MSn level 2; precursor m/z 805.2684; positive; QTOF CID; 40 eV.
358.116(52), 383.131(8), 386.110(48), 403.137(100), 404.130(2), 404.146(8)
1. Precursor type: [2M+H]+
2. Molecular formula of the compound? C20H17F3N4O2
3. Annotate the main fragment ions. 403.137 C20H18F3N4O2+, 383.131 C20H17F2N4O2+, 358.116 C19H15F3N3O+
4. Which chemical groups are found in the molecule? amide, benzene ring, pyrazole, trifluoromethyl
5. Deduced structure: Cc1ccccc1-n1ncc(C(=O)Nc2ccc(CC(N)=O)cc2)c1C(F)(F)F
